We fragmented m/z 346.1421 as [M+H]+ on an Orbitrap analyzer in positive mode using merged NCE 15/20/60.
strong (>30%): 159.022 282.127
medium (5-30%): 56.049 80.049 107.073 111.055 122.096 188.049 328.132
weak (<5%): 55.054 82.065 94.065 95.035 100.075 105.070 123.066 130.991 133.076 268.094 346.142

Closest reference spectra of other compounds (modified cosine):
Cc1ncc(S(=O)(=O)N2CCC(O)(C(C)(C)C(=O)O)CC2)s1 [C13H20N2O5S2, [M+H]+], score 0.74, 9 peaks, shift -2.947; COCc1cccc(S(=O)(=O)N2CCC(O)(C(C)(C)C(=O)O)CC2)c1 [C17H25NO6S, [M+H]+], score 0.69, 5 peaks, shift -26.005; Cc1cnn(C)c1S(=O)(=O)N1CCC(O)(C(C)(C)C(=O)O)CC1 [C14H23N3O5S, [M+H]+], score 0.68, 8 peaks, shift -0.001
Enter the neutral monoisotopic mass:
345.1358
Which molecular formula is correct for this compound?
C14H23N3O5S
Formula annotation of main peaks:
282.127 C13H20N3O2S+, 159.022 C5H7N2O2S+, 56.049 C3H6N+
Assign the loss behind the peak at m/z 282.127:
CH4O3
Resolved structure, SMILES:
CCn1cc(S(=O)(=O)N2CCC(O)(C(C)(C)C(=O)O)CC2)cn1
Substance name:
2-{1-[(1-ethyl-1H-pyrazol-4-yl)sulfonyl]-4-hydroxypiperidin-4-yl}-2-methylpropanoic acid
